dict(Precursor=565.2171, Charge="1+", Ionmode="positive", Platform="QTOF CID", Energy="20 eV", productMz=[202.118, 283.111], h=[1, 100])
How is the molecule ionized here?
[2M+H]+
Molecular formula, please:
C13H18N2O3S
